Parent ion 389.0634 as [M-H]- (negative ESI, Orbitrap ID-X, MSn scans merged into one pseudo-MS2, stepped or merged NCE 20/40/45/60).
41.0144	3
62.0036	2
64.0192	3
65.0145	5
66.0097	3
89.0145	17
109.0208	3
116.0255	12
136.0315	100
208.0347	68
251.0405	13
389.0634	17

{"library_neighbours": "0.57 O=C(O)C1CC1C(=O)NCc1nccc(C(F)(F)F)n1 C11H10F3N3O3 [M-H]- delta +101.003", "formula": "C18H16ClFN4OS", "fragments": "251.0405 C10H8FN4OS-, 208.0347 C9H7FN3S-, 109.0208 C5H2FN2-, 89.0145 C5HN2-", "rdbe": "12", "name": "N-[2-(4-chlorophenyl)ethyl]-2-[(5-fluoropyridin-2-yl)amino]-4-methyl-1,3-thiazole-5-carboxamide", "smiles": "C(CNC(=O)c1sc(Nc2ccc(F)cn2)nc1C)c1ccc(Cl)cc1"}
